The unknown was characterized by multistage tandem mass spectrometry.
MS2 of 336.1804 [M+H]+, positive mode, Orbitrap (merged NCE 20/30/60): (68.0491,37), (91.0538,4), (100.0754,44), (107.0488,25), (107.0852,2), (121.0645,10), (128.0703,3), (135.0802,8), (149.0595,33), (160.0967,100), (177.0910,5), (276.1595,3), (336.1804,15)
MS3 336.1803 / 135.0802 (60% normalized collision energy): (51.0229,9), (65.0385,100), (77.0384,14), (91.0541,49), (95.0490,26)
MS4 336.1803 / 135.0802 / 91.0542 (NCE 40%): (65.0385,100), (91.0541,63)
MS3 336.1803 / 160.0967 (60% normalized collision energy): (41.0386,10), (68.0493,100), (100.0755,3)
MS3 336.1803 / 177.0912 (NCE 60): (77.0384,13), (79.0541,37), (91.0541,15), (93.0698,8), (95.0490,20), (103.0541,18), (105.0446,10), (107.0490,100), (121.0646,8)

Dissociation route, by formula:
C18H26NO5+, minus C9H15NO4 gives C9H11O+, minus C2H4O gives C7H7+
C18H26NO5+, minus C11H12O2 gives C7H14NO3+
C18H26NO5+, minus C7H13NO3 gives C11H13O2+
{"formula": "C18H25NO5", "smiles": "CCOc1ccccc1CCC(=O)N1CC(OC)CC1C(=O)OC"}
